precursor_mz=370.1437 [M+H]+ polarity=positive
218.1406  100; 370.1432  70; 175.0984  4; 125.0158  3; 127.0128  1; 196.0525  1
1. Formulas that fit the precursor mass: C15H21FN5O3P (-0.5 ppm), C13H24FN3O6S (-1.5 ppm), C19H20ClN5O (+2.1 ppm), C16H30Cl2NO2P (-7.3 ppm), C25H17F2N (+9.5 ppm); 88 CHNOPSFCl formulas within 10 ppm
2. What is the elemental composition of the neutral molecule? C19H20ClN5O
3. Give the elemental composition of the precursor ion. C19H21ClN5O+
4. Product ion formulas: 218.1406 C11H16N5+; 175.0984 C9H11N4+; 125.0158 C7H6Cl+
5. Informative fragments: 125.0158 = chlorobenzyl
6. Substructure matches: amide, nitrile, benzene ring, piperazine, aryl chloride
7. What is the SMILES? Cc1nnc(N2CCN(C(=O)Cc3ccccc3Cl)CC2)c(C#N)c1C
8. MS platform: Bruker timsTOF Pro 2
9. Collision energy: 20 eV
10. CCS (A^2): 173.6
